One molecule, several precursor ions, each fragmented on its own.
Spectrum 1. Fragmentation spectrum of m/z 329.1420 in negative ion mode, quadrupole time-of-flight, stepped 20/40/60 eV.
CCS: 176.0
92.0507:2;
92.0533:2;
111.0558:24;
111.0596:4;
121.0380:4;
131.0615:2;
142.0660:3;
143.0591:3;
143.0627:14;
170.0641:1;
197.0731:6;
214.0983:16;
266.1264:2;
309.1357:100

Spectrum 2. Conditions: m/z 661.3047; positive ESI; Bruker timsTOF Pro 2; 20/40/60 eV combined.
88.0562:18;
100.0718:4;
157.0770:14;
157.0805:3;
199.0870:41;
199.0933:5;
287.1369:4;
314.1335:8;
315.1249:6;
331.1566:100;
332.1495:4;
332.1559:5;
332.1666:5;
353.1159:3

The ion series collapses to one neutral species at 330.1493 from 329.1420 as [M-H]-; 330.1487 from 661.3047 as [2M+H]+.
Q: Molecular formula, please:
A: C17H19FN4O2
Q: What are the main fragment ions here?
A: from the [M-H]- precursor, 309.1357 C17H17N4O2-; 214.0983 C12H12N3O-; 143.0627 C6H8FN2O-; 111.0558 C5H7N2O-
Q: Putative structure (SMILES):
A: NC(=O)C1CC(F)CN1C(=O)CCc1cnn(-c2ccccc2)c1
